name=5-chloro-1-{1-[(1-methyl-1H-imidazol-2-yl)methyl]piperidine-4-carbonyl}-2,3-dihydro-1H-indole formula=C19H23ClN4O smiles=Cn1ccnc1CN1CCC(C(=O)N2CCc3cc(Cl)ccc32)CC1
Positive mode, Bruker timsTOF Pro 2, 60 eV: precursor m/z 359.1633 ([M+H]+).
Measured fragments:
95.062/1.00 C5H7N2+ | 96.082/0.73 C6H10N+ | 166.043/0.39 C9H9ClN+ | 248.085/0.33 C14H15ClNO+ | 152.027/0.23 C8H7ClN+ | 162.012/0.22 C9H5ClN+ | 180.022/0.17 C9H7ClNO+ | 234.069/0.17 C13H13ClNO+ | 126.092/0.15 C7H12NO+ | 117.058/0.12 C8H7N+ | 94.066/0.11 C6H8N+ | 98.098/0.10 C6H12N+
CCS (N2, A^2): 187.3
